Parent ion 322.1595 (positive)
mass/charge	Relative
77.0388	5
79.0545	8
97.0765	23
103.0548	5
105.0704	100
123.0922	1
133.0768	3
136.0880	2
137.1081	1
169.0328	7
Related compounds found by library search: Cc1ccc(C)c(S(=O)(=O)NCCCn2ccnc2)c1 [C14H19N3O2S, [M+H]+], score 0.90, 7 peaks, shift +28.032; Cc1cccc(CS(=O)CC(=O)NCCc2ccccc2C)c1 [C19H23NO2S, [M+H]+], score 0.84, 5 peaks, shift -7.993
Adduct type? [M+H]+
What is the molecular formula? C16H23N3O2S
Key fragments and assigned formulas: 169.0328 C8H9O2S+, 105.0704 C8H9+, 97.0765 C5H9N2+
Which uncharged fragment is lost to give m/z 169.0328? C8H15N3
What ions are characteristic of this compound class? 77.0388 = phenyl
Proposed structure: Cc1cc(C)n(C(C)CNS(=O)(=O)c2ccc(C)c(C)c2)n1
Which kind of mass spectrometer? Bruker timsTOF Pro 2
CE: 40 eV
CCS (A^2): 177.0
